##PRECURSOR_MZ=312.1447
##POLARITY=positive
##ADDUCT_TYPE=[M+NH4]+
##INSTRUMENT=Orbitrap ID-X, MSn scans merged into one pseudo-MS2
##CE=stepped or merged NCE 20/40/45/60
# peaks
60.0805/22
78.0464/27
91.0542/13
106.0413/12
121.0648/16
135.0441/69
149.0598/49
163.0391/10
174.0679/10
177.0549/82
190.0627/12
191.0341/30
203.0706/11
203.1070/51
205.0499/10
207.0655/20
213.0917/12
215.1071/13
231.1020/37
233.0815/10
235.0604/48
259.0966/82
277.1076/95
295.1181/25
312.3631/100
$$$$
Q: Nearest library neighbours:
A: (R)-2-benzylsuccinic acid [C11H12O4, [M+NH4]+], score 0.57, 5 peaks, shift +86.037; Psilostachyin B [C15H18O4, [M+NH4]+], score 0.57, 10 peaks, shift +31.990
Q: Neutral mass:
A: 294.1103
Q: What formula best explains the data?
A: C15H18O6
Q: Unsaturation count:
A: 7
Q: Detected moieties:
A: phenol, alcohol, methoxy, benzene ring
Q: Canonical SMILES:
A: OC(Cc1cc2cc(OC)cc(O)c2c(=O)o1)CC(C)O
Q: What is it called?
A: 3-(2,4-dihydroxypentyl)-8-hydroxy-6-methoxyisochromen-1-one
